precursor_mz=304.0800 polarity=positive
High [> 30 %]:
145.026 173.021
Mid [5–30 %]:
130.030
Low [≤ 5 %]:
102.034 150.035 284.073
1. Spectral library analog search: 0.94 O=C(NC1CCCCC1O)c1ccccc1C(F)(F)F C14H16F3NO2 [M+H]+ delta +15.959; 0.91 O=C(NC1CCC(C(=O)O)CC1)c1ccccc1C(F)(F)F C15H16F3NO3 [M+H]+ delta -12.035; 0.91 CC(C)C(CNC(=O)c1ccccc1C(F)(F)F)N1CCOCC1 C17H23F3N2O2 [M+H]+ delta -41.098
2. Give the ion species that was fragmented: [M+H]+
3. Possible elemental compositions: C13H12F3NO4 (+2.9 ppm), C13H15F2NO3S (-4.4 ppm), C10H19ClFNO4S (+6.6 ppm); 49 CHNOPSFCl formulas within 10 ppm
4. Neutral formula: C13H12F3NO4
5. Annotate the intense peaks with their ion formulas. 173.021 C8H4F3O+; 150.035 C8H5FNO+; 145.026 C7H4F3+
6. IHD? 7
7. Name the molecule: 4-[2-(trifluoromethyl)benzoyl]morpholine-2-carboxylic acid
8. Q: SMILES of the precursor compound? O=C(O)C1CN(C(=O)c2ccccc2C(F)(F)F)CCO1
9. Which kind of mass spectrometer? Bruker timsTOF Pro 2
10. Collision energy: 40 eV
